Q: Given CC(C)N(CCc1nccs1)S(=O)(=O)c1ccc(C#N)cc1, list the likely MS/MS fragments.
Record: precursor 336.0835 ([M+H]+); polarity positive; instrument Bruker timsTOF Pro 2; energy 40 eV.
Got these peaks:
strong (>30%): 100.022 102.034 112.022 126.025 165.997
medium (5-30%): 98.007 99.014 125.018 130.041 195.023 294.038
weak (<5%): 120.045 150.002
